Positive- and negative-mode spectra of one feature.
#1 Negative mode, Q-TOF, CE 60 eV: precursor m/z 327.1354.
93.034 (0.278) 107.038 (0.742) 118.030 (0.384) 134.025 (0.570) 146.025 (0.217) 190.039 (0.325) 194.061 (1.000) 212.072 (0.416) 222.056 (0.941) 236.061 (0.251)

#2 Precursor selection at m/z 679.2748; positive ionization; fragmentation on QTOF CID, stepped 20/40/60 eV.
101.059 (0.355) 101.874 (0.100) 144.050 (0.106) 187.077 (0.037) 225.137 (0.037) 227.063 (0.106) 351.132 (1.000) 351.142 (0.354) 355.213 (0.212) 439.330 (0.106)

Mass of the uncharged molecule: 328.1427 from 327.1354 as [M-H]-; 328.1428 from 679.2748 as [2M+Na]+.
formula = C18H20N2O4
fragments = from the [2M+Na]+ precursor, 351.132 C18H20N2NaO4+
smiles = CNC(=O)c1cc(OC)ccc1NC(=O)c1ccccc1COC
